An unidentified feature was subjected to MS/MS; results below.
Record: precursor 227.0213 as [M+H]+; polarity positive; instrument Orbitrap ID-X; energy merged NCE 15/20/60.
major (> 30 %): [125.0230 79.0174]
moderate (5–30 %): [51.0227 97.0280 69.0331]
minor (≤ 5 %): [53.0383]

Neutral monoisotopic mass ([M+H]+): 227.0213 - 1.0073 = 226.0140 Da
formula_candidates=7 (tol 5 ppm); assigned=C9H7ClN2O3; error=-2.2 ppm; rdbe=7
Breaking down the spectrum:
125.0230 C6H5O3+, loss of C3H3ClN2
97.0280 C5H5O2+, loss of C4H3ClN2O
79.0174 C5H3O+, loss of C4H5ClN2O2
69.0331 C4H5O+, loss of C5H3ClN2O2
53.0383 C4H5+, loss of C5H3ClN2O3
51.0227 C4H3+, loss of C5H5ClN2O3
Give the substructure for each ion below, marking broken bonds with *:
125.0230 *Cc1ccc(C(=O)O)o1
97.0280 *C(=O)c1ccc(*)o1
79.0174 *Cc1ccc(*)o1
69.0331 *c1ccc(*)o1
Note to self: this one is O=C(O)c1ccc(Cn2cc(Cl)cn2)o1, C9H7ClN2O3.
